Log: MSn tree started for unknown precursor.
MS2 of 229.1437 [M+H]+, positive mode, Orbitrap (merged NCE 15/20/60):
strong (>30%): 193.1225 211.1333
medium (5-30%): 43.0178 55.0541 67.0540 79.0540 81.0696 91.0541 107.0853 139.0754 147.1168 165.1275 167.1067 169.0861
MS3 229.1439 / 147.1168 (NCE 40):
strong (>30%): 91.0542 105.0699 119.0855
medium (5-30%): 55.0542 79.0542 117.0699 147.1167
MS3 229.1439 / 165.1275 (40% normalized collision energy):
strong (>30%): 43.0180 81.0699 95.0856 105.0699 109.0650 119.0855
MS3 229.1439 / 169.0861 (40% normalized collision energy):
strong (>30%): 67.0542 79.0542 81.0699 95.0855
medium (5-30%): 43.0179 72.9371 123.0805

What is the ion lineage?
C12H21O4+, minus CH6O4 gives C11H15+
C12H21O4+, minus CH4O3 gives C11H17O+
C12H21O4+, minus C3H8O gives C9H13O3+
- Write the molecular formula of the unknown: C12H20O4
- Compound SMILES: OC(C)C(O)CCCCC1=C(C)C(=O)OC1
